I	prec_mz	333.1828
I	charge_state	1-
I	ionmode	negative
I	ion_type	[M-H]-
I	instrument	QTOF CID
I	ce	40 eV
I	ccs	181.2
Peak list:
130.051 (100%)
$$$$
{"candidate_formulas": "C18H26N2O4 (+2.5 ppm), C18H27ClN4 (-7.0 ppm), C9H25F3N8S (+7.7 ppm), C13H24F2N6O2 (-8.4 ppm); 29 CHNOPSFCl formulas within 10 ppm", "formula": "C18H26N2O4", "fragments": "130.051 C5H8NO3-", "name": "4-[(2-benzyl-3-methylbutyl)carbamoyl]morpholine-2-carboxylic acid", "smiles": "CC(C)C(CNC(=O)N1CCOC(C(=O)O)C1)Cc1ccccc1"}
